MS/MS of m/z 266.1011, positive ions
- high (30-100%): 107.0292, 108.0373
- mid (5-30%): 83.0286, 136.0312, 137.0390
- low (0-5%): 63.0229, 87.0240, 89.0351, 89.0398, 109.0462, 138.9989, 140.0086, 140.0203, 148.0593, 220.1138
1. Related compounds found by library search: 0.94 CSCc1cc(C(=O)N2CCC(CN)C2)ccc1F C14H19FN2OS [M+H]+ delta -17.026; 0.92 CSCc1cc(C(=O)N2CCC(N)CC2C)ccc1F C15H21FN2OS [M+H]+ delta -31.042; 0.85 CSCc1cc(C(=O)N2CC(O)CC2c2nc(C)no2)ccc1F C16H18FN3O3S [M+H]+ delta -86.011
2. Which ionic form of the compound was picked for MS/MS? [M+H-NH3]+
3. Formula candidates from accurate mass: C14H19FN2OS (+0.6 ppm), C16H23ClS (-1.9 ppm), C7H16F2N8S (+6.0 ppm), C14H14N6O (-9.0 ppm); 23 CHNOPSFCl formulas within 10 ppm
4. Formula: C14H19FN2OS
5. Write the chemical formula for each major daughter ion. 109.0462 C7H6F+, 108.0373 C7H5F+, 107.0292 C7H4F+
6. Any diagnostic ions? 109.0462 = fluorobenzyl
7. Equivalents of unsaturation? 6
8. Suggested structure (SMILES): CSCc1cc(C(=O)N2CCCC(N)C2)ccc1F
9. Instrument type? Bruker timsTOF Pro 2
10. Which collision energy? 60 eV
11. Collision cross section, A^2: 158.2
